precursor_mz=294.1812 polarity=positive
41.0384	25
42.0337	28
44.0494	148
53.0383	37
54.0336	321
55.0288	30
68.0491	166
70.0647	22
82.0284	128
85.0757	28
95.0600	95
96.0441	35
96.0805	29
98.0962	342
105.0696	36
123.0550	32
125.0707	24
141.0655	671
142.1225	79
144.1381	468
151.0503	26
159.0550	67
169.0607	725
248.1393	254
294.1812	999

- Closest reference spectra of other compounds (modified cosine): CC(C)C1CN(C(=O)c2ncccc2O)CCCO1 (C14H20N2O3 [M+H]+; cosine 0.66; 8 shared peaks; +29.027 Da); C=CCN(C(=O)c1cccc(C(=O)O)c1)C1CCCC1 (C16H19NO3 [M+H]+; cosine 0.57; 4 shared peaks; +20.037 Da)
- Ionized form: [M+H]+
- What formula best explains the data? C15H23N3O3
- Identify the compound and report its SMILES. CCOCC1CCCN(C(=O)c2nc(C)c(C)[nH]c2=O)C1
- Instrument: Orbitrap ID-X
- Energy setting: stepped or merged NCE 20/30/60
